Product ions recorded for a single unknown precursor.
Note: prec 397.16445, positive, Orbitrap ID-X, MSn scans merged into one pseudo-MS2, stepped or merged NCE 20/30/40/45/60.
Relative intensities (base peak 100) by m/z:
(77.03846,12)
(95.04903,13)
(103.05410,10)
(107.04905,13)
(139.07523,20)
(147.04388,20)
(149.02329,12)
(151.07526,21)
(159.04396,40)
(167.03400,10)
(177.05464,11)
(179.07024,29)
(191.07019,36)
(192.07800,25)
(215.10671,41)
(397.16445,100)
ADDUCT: [M+H]+
NEUTRAL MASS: 396.1573
PRECURSOR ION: C23H25O6+
FRAGMENTS: 215.10671 C14H15O2+, 191.07019 C11H11O3+, 159.04396 C10H7O2+
DIAGNOSTIC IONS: 77.03846 = phenyl
FORMULA: C23H24O6
CLASS: Phenylpropanoids and polyketides / Isoflavonoids
SMILES: COc1cc2c(cc1OC)C1C(=O)c3ccc4c(c3OC1CO2)CC(C(C)C)O4
NAME: Dihydrorotenone
REPORTED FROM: Tephrosia candida
